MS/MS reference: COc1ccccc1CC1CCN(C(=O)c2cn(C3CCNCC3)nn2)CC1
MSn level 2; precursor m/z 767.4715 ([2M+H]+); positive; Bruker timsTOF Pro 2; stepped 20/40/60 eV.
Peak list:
SHORT, up to 5% | 82.0655 [C5H8N+],151.0863,204.1392 [C13H18NO+]
MEDIUM, 5 to 30% | 84.0812 [C5H10N+],206.1541 [C13H20NO+],273.1604,301.1671 [C16H21N4O2+]
TALL, over 30% | 384.2399 [C21H30N5O2+]
